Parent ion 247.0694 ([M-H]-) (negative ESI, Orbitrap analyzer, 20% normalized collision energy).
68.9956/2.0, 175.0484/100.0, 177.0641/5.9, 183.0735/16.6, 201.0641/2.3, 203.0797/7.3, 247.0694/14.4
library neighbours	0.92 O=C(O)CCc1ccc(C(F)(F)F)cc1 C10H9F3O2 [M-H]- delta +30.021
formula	C10H11F3N2O2
precursor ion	C10H10F3N2O2-
fragments	203.0797 C9H10F3N2-; 183.0735 C9H9F2N2-; 175.0484 C7H6F3N2-
smiles	CC(C(=O)O)n1nc(C(F)(F)F)cc1C1CC1
